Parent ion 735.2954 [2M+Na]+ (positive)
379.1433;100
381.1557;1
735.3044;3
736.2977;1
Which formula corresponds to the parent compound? C20H21FN2O3. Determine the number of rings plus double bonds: 11. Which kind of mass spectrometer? Bruker timsTOF Pro 2. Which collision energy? 20 eV. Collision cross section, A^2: 277.3.
